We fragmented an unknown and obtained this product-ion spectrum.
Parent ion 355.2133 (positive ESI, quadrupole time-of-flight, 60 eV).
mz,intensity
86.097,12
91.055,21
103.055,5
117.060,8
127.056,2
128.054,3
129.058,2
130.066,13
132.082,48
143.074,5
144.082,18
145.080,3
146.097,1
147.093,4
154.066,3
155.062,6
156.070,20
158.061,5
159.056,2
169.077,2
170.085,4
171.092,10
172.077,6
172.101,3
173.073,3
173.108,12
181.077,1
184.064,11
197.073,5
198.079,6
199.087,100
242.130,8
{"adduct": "[M+H]+", "precursor_ion": "C20H27N4O2+", "formula": "C20H26N4O2", "smiles": "Cc1ccccc1-n1ncc(C(=O)NC(C)C(=O)N2CCCCC2)c1C", "name": "5-methyl-1-(2-methylphenyl)-N-[1-oxo-1-(piperidin-1-yl)propan-2-yl]-1H-pyrazole-4-carboxamide"}
